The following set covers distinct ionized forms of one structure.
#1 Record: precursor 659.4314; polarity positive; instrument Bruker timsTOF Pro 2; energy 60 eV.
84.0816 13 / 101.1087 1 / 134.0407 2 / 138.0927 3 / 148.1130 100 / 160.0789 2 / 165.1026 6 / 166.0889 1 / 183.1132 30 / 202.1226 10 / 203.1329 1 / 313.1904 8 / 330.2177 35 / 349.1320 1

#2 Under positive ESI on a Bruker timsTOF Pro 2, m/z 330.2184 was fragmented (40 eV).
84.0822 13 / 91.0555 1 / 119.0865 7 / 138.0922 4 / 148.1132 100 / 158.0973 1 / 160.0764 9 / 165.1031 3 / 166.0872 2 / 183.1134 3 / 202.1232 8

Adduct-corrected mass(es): 329.2121 from 659.4314 as [2M+H]+, 329.2111 from 330.2184 as [M+H]+.
- Neutral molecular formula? C19H27N3O2
- Annotate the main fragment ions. from the [M+H]+ precursor, 202.1232 C13H16NO+, 160.0764 C10H10NO+, 148.1132 C10H14N+, 119.0865 C9H11+, 84.0822 C5H10N+
- What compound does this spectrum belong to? 4-(3-aminopiperidine-1-carbonyl)-1-(2,4,6-trimethylphenyl)pyrrolidin-2-one
- Structure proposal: Cc1cc(C)c(N2CC(C(=O)N3CCCC(N)C3)CC2=O)c(C)c1
